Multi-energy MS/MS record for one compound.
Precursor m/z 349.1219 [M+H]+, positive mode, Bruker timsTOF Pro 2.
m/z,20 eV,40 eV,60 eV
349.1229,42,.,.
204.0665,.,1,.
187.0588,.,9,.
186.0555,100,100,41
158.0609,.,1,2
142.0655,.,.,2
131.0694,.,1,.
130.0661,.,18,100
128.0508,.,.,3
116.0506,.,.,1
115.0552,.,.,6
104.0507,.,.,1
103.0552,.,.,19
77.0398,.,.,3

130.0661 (C9H8N+) becomes the base peak at high energy, while 186.0555 (C11H8NO2+) holds that role at low energy.
Question: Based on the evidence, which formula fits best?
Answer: C17H20N2O4S
Question: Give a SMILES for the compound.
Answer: Cc1c(C(=O)N2CCC(C)S(=O)(=O)CC2)c(O)nc2ccccc12
